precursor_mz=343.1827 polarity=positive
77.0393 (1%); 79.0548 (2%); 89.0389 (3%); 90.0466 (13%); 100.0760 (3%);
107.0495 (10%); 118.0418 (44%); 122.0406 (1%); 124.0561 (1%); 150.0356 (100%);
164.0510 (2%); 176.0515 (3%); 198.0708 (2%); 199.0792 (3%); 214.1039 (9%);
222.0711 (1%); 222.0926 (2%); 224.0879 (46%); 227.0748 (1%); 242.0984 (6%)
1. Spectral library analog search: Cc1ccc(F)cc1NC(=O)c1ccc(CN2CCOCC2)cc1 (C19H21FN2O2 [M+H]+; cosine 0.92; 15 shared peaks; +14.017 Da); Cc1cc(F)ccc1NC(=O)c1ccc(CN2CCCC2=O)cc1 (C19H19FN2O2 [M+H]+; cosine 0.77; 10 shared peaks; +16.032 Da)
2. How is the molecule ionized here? [M+H]+
3. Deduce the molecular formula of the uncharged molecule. C20H23FN2O2
4. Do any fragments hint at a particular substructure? 100.0760 = methylene-morpholinium
5. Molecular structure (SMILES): Cc1ccc(F)cc1NC(=O)c1ccc(CN2CCOC(C)C2)cc1
6. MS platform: Bruker timsTOF Pro 2
7. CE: 40 eV
8. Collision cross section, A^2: 191.3
